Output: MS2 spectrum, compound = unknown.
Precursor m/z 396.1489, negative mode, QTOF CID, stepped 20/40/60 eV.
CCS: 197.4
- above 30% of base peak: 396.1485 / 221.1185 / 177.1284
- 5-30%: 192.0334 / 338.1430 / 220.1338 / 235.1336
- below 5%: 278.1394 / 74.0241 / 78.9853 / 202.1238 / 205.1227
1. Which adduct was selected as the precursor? [M-H]-
2. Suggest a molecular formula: C19H27NO6S
3. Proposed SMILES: Oc1c(C(=O)OCC(=O)NC2CCS(=O)(=O)C2)cc(C(C)C)cc1C(C)C
